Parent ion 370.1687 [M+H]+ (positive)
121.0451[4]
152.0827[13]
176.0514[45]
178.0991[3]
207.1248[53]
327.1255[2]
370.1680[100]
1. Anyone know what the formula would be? C19H20FN5O2
2. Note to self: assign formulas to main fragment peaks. 176.0514 C10H7FNO+
3. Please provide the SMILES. Fc1ccc(-c2cnc(CN3CCN(c4nccc(OC)n4)CC3)o2)cc1
4. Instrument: Bruker timsTOF Pro 2
5. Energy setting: 20 eV
6. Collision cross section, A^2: 194.8
